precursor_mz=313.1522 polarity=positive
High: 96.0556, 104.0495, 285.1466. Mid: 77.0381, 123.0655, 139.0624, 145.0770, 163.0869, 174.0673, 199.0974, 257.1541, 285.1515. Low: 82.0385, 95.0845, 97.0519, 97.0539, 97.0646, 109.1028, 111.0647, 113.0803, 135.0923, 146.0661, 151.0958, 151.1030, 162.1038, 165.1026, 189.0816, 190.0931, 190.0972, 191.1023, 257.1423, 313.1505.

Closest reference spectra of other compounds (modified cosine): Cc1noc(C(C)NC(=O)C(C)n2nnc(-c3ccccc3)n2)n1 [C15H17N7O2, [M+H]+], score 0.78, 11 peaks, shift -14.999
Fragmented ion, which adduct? [M+H]+
Which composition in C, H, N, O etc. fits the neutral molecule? C14H16N8O
Are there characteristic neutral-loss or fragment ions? 77.0381 = phenyl
Give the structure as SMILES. Cc1nc(CNC(=O)C(C)n2nnc(-c3ccccc3)n2)n[nH]1
Instrument: Bruker timsTOF Pro 2
Energy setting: 20/40/60 eV combined
CCS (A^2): 176.9
